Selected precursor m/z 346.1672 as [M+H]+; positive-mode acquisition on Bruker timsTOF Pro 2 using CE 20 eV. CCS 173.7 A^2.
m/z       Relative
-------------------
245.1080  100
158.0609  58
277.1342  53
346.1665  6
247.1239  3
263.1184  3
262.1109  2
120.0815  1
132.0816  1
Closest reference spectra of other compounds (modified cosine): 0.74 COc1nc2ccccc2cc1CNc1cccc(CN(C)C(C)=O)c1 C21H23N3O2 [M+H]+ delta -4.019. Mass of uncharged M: 345.1590. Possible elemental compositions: C14H29F2NO2S2 (-2.5 ppm), C20H19N5O (+2.8 ppm), C10H25FN5O5P (+6.3 ppm); 46 CHNOPSFCl formulas within 10 ppm. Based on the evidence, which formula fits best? C20H19N5O. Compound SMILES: COc1nc2ccccc2cc1CNc1cccc(Cn2cnnc2)c1.
